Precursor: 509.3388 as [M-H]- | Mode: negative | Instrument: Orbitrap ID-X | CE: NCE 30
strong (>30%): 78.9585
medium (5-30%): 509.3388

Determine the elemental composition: C29H51O5P. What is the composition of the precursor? C29H50O5P-. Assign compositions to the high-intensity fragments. 78.9585 O3P-. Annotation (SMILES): Cc1c(C)c2c(c(C)c1OP(=O)(O)O)CCC(C)(CCCC(C)CCCC(C)CCCC(C)C)O2. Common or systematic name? alpha-Tocopherol phosphate.
